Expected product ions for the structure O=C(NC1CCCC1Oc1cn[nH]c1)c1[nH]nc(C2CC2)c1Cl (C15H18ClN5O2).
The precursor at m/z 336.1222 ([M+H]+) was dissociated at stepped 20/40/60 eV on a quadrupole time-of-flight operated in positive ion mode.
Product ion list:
# minor (below 5%)
87.000 / 151.087 [C8H11N2O+] / 235.064 [C12H12ClN2O+]
# intermediate (5-30%)
77.039 / 84.082 [C5H10N+] / 186.044 [C7H9ClN3O+]
# dominant (above 30% of base peak)
169.017 [C7H6ClN2O+] / 252.090 [C12H15ClN3O+] / 336.122 [C15H19ClN5O2+]
